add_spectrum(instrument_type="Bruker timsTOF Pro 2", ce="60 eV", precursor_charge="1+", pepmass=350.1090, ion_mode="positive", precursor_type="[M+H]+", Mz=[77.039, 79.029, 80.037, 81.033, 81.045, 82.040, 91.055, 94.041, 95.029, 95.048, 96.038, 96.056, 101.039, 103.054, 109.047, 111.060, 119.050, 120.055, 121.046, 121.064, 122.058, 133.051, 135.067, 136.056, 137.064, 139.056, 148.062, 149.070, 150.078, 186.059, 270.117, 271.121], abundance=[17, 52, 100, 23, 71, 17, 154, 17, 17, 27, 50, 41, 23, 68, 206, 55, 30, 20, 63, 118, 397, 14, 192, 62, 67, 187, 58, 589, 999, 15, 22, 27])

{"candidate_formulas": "C17H20ClN3OS (+0.5 ppm), C15H16FN5O2S (+2.4 ppm), C14H21ClFN3O2S (-2.8 ppm), C20H16FN3S (-9.1 ppm), C9H21FN3O8P (-9.5 ppm); 85 CHNOPSFCl formulas within 10 ppm", "formula": "C15H16FN5O2S", "fragments": "150.078 C6H8N5+, 135.067 C6H7N4+, 91.055 C7H7+", "smiles": "CS(=O)(=O)c1ccc(C(C)Nc2ccc3nnc(C)n3n2)cc1F", "name": "N-[1-(3-fluoro-4-methanesulfonylphenyl)ethyl]-3-methyl-[1,2,4]triazolo[4,3-b]pyridazin-6-amine"}
